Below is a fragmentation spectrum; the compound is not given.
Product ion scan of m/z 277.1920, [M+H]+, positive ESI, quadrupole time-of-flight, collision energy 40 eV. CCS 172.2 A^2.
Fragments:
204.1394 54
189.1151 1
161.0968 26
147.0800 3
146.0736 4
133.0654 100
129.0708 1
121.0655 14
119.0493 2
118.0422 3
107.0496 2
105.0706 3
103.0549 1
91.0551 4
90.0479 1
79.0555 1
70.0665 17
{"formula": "C16H24N2O2", "smiles": "CNC(=O)CCN1CCC(c2ccc(OC)cc2)CC1"}
